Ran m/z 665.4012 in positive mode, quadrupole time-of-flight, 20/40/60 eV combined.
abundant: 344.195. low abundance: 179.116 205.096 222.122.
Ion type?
[2M+Na]+
Give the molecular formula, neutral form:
C17H27N3O3
Functional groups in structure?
amide; urea; furan
SMILES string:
O=C(NCCC(=O)NC1CCCC1)NC(C)c1cc(C)oc1C
Q: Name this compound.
N-cyclopentyl-3-({[1-(2,5-dimethylfuran-3-yl)ethyl]carbamoyl}amino)propanamide
